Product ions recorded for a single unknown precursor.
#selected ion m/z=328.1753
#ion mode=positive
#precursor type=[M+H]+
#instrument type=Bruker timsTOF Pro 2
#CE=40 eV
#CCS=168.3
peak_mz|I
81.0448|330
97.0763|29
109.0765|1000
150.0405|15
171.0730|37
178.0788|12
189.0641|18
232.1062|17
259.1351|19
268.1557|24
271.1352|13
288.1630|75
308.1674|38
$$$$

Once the [M+H]+ adduct is accounted for, M = 328.1753 - 1.0073 = 327.1680 Da.
formula_candidates=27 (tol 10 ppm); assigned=C15H20F3N5; error=+2.9 ppm; rdbe=7
Peak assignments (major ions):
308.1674 C15H20F2N5+, loss of hydrogen fluoride (FH)
288.1630 C15H19FN5+, loss of F2H2
171.0730 C8H9F2N2+, loss of C7H12FN3
109.0765 C6H9N2+, loss of C9H12F3N3
81.0448 C4H5N2+, loss of C11H16F3N3
Fragmentation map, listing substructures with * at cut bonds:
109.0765 *Cc1ccnn1CC
ID: CCn1nccc1CNCC1CCc2nc(C(F)(F)F)cn2C1  FORMULA: C15H20F3N5
